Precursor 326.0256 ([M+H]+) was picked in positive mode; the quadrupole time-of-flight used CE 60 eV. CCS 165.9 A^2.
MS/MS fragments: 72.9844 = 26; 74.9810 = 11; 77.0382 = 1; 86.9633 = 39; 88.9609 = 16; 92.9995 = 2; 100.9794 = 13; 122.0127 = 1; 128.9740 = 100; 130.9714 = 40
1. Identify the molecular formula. C14H12ClNO4S
2. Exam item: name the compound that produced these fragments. methyl 2-(2-chlorofuran-3-amido)-4H,5H,6H-cyclopenta[b]thiophene-3-carboxylate
3. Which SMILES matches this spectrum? O(C)C(=O)c1c(NC(=O)c2ccoc2Cl)sc2c1CCC2
